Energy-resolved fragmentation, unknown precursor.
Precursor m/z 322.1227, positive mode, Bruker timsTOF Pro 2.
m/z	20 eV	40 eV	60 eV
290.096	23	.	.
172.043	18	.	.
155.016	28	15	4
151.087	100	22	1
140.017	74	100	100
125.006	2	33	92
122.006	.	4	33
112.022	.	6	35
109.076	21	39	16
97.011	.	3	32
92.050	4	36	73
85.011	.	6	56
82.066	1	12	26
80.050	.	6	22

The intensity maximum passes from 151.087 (C8H11N2O+) at low energy to 140.017 (C6H6NOS+) at high energy.
Ion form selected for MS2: [M+H]+
Can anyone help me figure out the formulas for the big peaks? 290.096 C14H16N3O2S+, 172.043 C7H10NO2S+, 155.016 C7H7O2S+, 151.087 C8H11N2O+, 140.017 C6H6NOS+, 125.006 C6H5OS+, 122.006 C6H4NS+, 112.022 C5H6NS+
Which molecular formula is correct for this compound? C15H19N3O3S
Suggested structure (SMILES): COCc1ccsc1C(=O)NC(C)(c1noc(C)n1)C1CC1
Common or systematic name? N-[1-cyclopropyl-1-(5-methyl-1,2,4-oxadiazol-3-yl)ethyl]-3-(methoxymethyl)thiophene-2-carboxamide
